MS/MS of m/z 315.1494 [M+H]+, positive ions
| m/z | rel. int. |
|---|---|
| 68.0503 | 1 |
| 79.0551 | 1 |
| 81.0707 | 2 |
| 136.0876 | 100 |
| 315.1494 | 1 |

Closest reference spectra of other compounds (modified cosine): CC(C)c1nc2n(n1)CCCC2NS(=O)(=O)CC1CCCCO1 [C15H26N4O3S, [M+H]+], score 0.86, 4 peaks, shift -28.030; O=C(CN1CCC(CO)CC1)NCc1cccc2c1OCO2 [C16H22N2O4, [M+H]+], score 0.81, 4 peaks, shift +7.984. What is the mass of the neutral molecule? 314.1413. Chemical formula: C13H22N4O3S. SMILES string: Cc1nc2n(n1)CCCC2NS(=O)(=O)CC1CCCCO1. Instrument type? Bruker timsTOF Pro 2. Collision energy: 40 eV. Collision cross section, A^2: 169.3.
